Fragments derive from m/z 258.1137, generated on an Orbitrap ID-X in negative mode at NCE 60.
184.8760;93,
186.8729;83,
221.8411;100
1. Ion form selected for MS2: [M-H]-
2. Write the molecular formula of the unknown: C15H17NO3
